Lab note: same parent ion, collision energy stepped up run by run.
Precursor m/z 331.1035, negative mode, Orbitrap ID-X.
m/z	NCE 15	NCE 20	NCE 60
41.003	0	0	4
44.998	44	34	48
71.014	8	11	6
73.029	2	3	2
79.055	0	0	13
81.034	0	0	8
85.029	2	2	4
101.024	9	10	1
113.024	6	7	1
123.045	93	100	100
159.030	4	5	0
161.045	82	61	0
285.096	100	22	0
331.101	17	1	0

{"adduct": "[M+HCOO]-", "formula": "C13H18O7", "class": "Carbohydrates and carbohydrate conjugates", "smiles": "Cc1cc(O)cc(OC2OC(CO)C(O)C(O)C2O)c1", "name": "Orcinol glucoside"}
